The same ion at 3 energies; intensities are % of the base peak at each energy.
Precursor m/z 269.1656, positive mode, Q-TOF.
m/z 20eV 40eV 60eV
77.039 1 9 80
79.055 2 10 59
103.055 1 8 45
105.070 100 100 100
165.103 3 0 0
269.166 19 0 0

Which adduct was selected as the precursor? [M+H-NH3]+
Which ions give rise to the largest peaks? 105.070 C8H9+, 103.055 C8H7+, 79.055 C6H7+, 77.039 C6H5+
Provide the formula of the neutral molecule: C17H23N3O
Which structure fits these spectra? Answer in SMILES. CCc1ccc(C(C)(C)NC(=O)Cc2cnn(C)c2)cc1
Compound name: N-[2-(4-ethylphenyl)propan-2-yl]-2-(1-methyl-1H-pyrazol-4-yl)acetamide
